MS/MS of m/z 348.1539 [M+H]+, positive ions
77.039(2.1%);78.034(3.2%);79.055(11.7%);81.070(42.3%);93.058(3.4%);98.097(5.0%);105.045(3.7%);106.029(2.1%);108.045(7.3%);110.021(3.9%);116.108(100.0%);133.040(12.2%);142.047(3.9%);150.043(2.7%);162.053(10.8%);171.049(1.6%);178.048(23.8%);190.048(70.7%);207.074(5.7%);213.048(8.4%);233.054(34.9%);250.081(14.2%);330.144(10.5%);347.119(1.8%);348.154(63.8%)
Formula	C15H20F3N3O3
Fragments	250.081 C9H11F3N3O2+; 233.054 C9H8F3N2O2+; 190.048 C8H7F3NO+; 178.048 C7H7F3NO+; 133.040 C7H5N2O+; 116.108 C6H14NO+; 81.070 C6H9+; 79.055 C6H7+
Smiles	O=C(NCc1ccc(OCC(F)(F)F)nc1)NC1CCC(CO)C1
Instrument	Bruker timsTOF Pro 2
Collision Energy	20/40/60 eV combined
Ccs	182.3
